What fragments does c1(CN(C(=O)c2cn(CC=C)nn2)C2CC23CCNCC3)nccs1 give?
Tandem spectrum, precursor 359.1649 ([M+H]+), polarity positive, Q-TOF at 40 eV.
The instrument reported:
# ProductMz;RA
80.050;17
82.066;26
86.007;8
94.066;13
95.073;9
96.081;14
98.006;100
108.081;33
110.060;13
110.097;75
122.097;13
136.051;84
167.022;13
179.064;8
180.023;16
181.031;27
193.039;8
262.076;8
Ion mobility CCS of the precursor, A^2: 186.7
